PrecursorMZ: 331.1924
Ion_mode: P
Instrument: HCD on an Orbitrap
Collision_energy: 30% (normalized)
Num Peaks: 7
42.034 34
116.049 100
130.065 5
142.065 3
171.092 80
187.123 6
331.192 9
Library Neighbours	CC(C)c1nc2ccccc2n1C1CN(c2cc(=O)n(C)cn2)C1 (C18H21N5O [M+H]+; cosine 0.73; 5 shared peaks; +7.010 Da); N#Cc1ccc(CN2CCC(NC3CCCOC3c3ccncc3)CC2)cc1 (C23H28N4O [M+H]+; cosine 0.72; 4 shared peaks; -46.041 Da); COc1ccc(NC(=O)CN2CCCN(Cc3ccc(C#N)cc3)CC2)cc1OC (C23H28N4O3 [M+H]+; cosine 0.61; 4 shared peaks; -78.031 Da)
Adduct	[M+H]+
Candidate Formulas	C8H21F3N10O (-0.2 ppm), C21H22N4 (+2.0 ppm), C17H27FO5 (+2.6 ppm); 15 CHNOPSFCl formulas within 5 ppm
Formula	C21H22N4
Precursor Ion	C21H23N4+
Fragments	187.123 C12H15N2+; 171.092 C11H11N2+; 130.065 C9H8N+; 116.049 C8H6N+; 42.034 C2H4N+
Smiles	CC(C)c1nc2ccccc2n1C1CN(Cc2cccc(C#N)c2)C1
